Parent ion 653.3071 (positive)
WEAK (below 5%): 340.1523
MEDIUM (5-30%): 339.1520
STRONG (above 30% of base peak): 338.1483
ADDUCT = [2M+Na]+
FORMULA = C17H21N3O3
FRAGMENTS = 338.1483 C17H21N3NaO3+
INSTRUMENT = Bruker timsTOF Pro 2
COLLISION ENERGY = 40 eV
CCS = 280.4
